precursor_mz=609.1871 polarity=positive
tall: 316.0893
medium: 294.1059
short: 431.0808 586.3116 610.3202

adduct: [2M+Na]+
formula: C11H14F3N3O3
instrument: Bruker timsTOF Pro 2
collision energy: 20 eV
ccs: 230.8
